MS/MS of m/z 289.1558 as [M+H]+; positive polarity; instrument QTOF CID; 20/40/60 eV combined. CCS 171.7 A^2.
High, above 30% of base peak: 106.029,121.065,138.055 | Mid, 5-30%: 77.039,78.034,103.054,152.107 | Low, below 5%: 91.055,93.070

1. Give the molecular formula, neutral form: C16H20N2O3
2. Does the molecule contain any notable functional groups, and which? ester, phenol, methoxy, tertiary amine, benzene ring
3. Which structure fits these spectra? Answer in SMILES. N(C)(Cc1c[nH]c(C(=O)OC)c1)C(C)c1cccc(O)c1
